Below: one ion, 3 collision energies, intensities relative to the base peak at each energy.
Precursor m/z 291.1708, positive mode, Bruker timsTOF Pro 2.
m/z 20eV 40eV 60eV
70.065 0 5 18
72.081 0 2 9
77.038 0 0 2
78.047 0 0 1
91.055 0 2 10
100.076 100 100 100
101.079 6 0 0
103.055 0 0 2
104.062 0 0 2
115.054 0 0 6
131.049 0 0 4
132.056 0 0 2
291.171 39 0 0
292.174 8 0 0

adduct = [M+H]+
fragments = 100.076 C5H10NO+, 70.065 C4H8N+
formula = C16H22N2O3
smiles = COc1cccc(C2(NC(=O)CN3CCOCC3)CC2)c1
